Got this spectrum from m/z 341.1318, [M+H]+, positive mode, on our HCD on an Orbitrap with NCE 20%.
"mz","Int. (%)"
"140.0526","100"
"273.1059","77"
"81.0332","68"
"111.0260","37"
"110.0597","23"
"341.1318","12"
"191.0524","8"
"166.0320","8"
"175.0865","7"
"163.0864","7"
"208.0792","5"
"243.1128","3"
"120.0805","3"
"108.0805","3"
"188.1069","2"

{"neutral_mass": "340.1245", "candidate_formulas": "C19H20N2O2S (-0.1 ppm), C10H22FN6O2PS (-0.4 ppm), C14H23F2O5P (-1.7 ppm), C14H15F3N6O (-4.2 ppm), C21H21ClO2 (+4.5 ppm); 36 CHNOPSFCl formulas within 5 ppm", "formula": "C19H20N2O2S", "smiles": "Cc1ccccc1NC(=O)N(CCc1cccs1)Cc1ccco1"}
